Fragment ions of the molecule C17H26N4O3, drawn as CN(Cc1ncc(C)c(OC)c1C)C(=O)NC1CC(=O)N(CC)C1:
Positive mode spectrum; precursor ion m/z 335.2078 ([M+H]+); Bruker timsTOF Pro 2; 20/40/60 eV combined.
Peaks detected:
# | m/z (Th) | height %
---: | ---: | ---:
1 | 77.0389 | 9
2 | 91.0550 | 5
3 | 93.0706 | 12
4 | 120.0816 | 34
5 | 150.0921 | 52
6 | 181.1344 | 100
7 | 207.1128 | 3
CCS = 184.2
